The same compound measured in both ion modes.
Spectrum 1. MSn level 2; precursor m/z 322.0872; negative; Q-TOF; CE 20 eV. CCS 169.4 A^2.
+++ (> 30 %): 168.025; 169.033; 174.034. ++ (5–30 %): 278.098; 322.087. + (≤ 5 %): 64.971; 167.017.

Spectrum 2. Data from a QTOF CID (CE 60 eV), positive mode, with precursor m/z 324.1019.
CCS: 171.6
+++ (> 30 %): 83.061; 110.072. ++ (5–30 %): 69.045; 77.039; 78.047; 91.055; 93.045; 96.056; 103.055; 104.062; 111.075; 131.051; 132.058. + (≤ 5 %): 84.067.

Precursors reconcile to 323.0945 from 322.0872 as [M-H]-; 323.0946 from 324.1019 as [M+H]+.
{"formula": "C14H17N3O4S", "fragments": "from the [M+H]+ precursor, 110.072 C5H8N3+; 103.055 C8H7+; 96.056 C4H6N3+; 83.061 C4H7N2+; 69.045 C3H5N2+", "smiles": "CCc1ccc(S(=O)(=O)N(C)c2cnn(C)c2)cc1C(=O)O"}
